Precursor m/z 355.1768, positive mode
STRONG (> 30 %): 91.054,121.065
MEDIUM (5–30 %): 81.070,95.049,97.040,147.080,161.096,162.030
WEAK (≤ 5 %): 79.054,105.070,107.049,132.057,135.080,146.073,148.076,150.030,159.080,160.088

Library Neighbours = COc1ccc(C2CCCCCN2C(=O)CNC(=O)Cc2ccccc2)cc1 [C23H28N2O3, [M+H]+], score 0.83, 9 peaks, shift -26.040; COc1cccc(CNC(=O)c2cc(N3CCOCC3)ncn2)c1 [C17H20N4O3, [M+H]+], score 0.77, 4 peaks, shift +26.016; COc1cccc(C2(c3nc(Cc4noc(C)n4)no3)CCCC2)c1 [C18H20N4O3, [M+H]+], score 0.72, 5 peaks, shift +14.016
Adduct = [M+H]+
Candidate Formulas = C19H22N4O3 (+0.9 ppm), C15H27FO8 (+1.5 ppm), C14H25F3N4OS (-1.7 ppm), C16H23FN4O4 (-2.3 ppm), C14H22F4N4O2 (+4.6 ppm); 26 CHNOPSFCl formulas within 5 ppm
Formula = C19H22N4O3
Fragments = 162.030 C7H4N3O2+; 161.096 C11H13O+; 147.080 C10H11O+; 135.080 C9H11O+; 121.065 C8H9O+; 95.049 C6H7O+; 91.054 C7H7+; 81.070 C6H9+
Smiles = COc1cccc(CC2CCN(C(=O)c3nccnc3C(N)=O)CC2)c1
Instrument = Orbitrap ID-X
Collision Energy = 60% (normalized)
